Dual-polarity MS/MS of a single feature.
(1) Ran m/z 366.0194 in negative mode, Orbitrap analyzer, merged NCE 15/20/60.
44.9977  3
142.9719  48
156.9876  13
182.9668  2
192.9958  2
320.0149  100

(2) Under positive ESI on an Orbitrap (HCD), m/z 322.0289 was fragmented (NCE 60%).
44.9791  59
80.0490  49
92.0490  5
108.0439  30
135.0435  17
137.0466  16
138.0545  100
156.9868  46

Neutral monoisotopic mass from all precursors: 321.0212 from 366.0194 as [M+HCOO]-, 321.0216 from 322.0289 as [M+H]+.
formula: C15H12ClNO3S
fragments: from the [M+H]+ precursor, 156.9868 C7H6ClS+, 138.0545 C7H8NO2+, 108.0439 C6H6NO+, 80.0490 C5H6N+, 44.9791 CHS+
smiles: O=C(CSc1ccc(Cl)cc1)Nc1ccc2c(c1)OCO2
